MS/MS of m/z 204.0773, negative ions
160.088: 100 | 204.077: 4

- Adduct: [M-H]-
- Which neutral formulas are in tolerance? C5H12ClN7 (+1.5 ppm), C10H11N3O2 (-2.7 ppm), C5H11F4N3O (+3.7 ppm)
- Empirical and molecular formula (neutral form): C10H11N3O2
- Ion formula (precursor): C10H10N3O2-
- Neutral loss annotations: CO2 (carbon dioxide) to 160.088
- Structure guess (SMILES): CCn1ncc2c(C(=O)O)cc(C)nc21
- Instrument: Orbitrap ID-X
- CE: NCE 20%
